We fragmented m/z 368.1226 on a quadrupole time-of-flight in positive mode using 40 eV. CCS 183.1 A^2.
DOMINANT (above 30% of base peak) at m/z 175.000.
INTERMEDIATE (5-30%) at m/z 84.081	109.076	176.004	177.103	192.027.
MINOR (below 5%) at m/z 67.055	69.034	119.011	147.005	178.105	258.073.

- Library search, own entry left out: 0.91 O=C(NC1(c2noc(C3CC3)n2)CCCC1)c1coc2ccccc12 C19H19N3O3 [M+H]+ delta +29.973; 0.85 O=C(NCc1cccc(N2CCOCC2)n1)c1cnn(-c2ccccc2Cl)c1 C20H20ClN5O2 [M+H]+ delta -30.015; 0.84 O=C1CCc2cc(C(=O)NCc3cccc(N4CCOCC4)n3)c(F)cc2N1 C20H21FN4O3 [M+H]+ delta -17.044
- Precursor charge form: [M+H]+
- What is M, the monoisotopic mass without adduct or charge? 367.1144
- Composition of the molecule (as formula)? C17H16F3N3O3
- Key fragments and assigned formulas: 192.027 C7H5F3NO2+; 177.103 C10H13N2O+; 175.000 C7H2F3O2+; 147.005 C6H2F3O+; 119.011 C5H2F3+; 109.076 C6H9N2+; 84.081 C5H10N+; 67.055 C5H7+
- Precursor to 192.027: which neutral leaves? C10H12N2O
- SMILES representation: O=C(NC1(c2noc(C3CC3)n2)CCCC1)c1cc(F)c(F)c(O)c1F
